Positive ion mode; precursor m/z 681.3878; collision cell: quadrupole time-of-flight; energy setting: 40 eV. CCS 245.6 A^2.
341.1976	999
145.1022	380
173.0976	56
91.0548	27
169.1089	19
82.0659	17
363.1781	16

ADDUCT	[2M+H]+
NEUTRAL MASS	340.1899
FORMULA	C19H24N4O2
SMILES	O=C(N1CCC(O)(Cn2ccnn2)C1)C1(Cc2ccccc2)CCC1
